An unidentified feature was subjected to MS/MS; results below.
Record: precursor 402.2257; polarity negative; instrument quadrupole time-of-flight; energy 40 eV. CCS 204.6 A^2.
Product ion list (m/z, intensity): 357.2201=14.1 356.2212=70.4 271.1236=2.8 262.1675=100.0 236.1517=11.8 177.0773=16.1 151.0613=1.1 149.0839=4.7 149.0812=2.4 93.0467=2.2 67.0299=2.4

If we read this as [M+HCOO]-, the neutral should be 402.2257 - 44.9982 = 357.2275 Da.
Taking C18H27N7O from the 26 candidates at 10 ppm (-0.6 ppm error, RDBE 9).
Main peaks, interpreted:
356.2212 C18H26N7O-, loss of formic acid from the adduct (CH2O2)
262.1675 C13H20N5O-, loss of C6H8N2O2
236.1517 C11H18N5O-, loss of C8H10N2O2
177.0773 C8H9N4O-, loss of C11H19N3O2
149.0839 C7H9N4-, loss of C12H19N3O3
Fragment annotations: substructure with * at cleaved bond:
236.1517 *Nc1cc(N2CC(O)CC2CN(C)C)ncn1
177.0773 *Nc1cc(N2CC(O)CC2*)ncn1
It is (3R,5R)-5-[(dimethylamino)methyl]-1-(6-{[3-(1H-imidazol-2-yl)cyclobutyl]amino}pyrimidin-4-yl)pyrrolidin-3-ol, C18H27N7O; SMILES string CN(C)CC1CC(O)CN1c1cc(NC2CC(c3ncc[nH]3)C2)ncn1.
